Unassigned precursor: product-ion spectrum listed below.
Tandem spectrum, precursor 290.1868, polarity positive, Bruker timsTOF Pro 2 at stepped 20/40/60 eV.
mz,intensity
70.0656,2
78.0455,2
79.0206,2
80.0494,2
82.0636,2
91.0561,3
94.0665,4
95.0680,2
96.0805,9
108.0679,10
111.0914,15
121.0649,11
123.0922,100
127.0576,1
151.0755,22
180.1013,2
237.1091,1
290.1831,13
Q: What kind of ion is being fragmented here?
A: [M+H]+
Q: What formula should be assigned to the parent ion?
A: C16H24N3O2+
Q: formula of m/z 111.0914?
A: C6H11N2+
Q: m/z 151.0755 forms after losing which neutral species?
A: C7H13N3
Q: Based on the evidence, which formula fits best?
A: C16H23N3O2
Q: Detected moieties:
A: methoxy, secondary amine, benzene ring, pyrazole
Q: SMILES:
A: COc1ccc(OC)c(CNCc2c(C)nn(C)c2C)c1
Q: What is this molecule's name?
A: [(2,5-dimethoxyphenyl)methyl][(1,3,5-trimethyl-1H-pyrazol-4-yl)methyl]amine
